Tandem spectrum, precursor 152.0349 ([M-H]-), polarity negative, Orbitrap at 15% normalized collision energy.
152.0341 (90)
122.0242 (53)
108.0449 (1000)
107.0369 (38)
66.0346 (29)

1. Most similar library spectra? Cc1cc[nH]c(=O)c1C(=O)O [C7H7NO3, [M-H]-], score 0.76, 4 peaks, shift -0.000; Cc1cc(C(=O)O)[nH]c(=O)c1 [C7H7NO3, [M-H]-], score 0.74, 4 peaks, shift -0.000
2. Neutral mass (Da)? 153.0426
3. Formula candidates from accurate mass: C5H9F2NS (-1.3 ppm), C7H7NO3 (-2.7 ppm)
4. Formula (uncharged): C7H7NO3
5. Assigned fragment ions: 108.0449 C6H6NO-; 107.0369 C6H5NO-
6. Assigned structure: O=C(O)Cc1ccc(=O)[nH]c1
